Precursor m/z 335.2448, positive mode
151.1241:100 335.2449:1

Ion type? [M+H]+. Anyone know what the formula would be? C18H30N4O2. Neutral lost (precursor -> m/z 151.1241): C9H16N2O2. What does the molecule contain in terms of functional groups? amide, tertiary amine, piperazine, pyrazole. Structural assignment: CC(C)(C)c1nn(C)cc1CN1CCN(C(=O)C2CCCO2)CC1. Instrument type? Bruker timsTOF Pro 2. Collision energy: 20 eV. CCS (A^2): 188.0.
